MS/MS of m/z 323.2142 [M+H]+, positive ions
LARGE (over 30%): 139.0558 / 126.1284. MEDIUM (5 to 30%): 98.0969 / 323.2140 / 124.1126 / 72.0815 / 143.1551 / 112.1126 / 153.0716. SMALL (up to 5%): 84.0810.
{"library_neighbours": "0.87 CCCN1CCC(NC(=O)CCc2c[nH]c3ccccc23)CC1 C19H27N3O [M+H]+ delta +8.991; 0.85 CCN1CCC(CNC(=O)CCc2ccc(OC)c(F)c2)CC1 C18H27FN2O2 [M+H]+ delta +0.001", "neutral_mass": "322.2057", "candidate_formulas": "C18H27FN2O2 (+3.9 ppm), C13H28ClFN6 (+6.6 ppm), C17H35ClOS (-8.7 ppm); 18 CHNOPSFCl formulas within 10 ppm", "formula": "C18H27FN2O2", "diagnostic_ions": "84.0810 = tetrahydropyridinium (piperidine type)", "rdbe": "6", "smiles": "CCN1CCCC(CNC(=O)CCc2ccc(OC)c(F)c2)C1", "instrument": "Bruker timsTOF Pro 2", "collision_energy": "40 eV", "ccs": "167.5"}
